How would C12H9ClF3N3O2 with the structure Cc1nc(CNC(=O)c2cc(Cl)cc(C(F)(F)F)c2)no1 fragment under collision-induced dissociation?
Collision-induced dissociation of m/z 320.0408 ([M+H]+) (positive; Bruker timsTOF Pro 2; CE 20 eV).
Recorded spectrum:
strong (>30%): 206.9825
medium (5-30%): 278.0311 302.0314 320.0418
weak (<5%): 260.0200
